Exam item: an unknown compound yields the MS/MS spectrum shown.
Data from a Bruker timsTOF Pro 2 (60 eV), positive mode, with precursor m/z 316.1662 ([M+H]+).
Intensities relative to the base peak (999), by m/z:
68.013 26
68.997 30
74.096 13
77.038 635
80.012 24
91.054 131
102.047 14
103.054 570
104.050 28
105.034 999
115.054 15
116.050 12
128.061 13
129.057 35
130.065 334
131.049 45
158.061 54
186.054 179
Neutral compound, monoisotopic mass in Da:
315.1583
Can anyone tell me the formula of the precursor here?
C17H22N3O3+
Can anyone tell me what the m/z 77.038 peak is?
C6H5+
Are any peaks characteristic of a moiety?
77.038 = phenyl
Elemental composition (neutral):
C17H21N3O3
Calculate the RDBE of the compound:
9
Notes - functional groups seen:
amide; benzene ring
In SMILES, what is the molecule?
c1ccccc1-c1cc(CC(=O)NCC(=O)NCC(C)C)no1
